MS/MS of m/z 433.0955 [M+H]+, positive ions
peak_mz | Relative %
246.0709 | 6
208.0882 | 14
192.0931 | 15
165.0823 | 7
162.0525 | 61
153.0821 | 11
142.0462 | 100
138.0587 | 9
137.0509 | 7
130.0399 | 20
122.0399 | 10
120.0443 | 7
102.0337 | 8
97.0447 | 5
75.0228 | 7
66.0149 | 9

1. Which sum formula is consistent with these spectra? C17H16F4N4O3S
2. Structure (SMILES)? CN1c2ccc(F)cc2N(CCNC(=O)Nc2ccccc2C(F)(F)F)S1(=O)=O
3. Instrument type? Orbitrap ID-X, MSn scans merged into one pseudo-MS2
4. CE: stepped or merged NCE 15/20/40/60
